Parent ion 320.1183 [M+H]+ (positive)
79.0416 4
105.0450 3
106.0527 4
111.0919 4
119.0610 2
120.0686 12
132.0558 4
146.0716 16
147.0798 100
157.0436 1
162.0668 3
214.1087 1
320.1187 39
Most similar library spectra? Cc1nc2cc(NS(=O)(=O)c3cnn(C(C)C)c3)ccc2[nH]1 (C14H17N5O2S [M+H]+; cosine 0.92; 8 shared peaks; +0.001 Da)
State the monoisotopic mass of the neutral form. 319.1103
Which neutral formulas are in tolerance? C8H16F3N5O5 (+2.1 ppm), C14H17N5O2S (+2.3 ppm), C11H15F6N3O (-2.8 ppm), C10H23ClFN3O3S (-7.0 ppm); 56 CHNOPSFCl formulas within 10 ppm
Write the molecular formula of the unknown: C14H17N5O2S
Unsaturation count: 9
Structure, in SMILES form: Cc1nc2cc(NS(=O)(=O)c3cn(C(C)C)cn3)ccc2[nH]1
MS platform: Bruker timsTOF Pro 2
Collision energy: 20/40/60 eV combined
CCS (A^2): 183.4
